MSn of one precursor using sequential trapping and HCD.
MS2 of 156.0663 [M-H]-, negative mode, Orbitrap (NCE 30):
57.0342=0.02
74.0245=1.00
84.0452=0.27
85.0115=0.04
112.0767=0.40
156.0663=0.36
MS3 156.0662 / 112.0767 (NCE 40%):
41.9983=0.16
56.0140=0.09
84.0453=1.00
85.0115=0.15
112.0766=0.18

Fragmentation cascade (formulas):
C7H10NO3-, minus CO2 gives C6H10NO-
- What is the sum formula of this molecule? C7H11NO3
- Proposed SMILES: O=C(O)CNC(=O)C1CCC1
